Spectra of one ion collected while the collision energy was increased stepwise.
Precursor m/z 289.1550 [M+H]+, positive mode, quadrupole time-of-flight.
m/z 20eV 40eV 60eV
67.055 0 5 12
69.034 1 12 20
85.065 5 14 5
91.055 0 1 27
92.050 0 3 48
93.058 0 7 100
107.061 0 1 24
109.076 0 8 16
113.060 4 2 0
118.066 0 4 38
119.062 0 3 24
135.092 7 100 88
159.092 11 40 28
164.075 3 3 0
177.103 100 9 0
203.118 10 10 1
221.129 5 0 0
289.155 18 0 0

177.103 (C10H13N2O+) is most intense at low collision energy but is overtaken by 93.058 (C6H7N+) at high collision energy.
Q: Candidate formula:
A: C16H20N2O3
Q: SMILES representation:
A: CC1CC(=O)Nc2ccccc2N1C(=O)C1CCCOC1
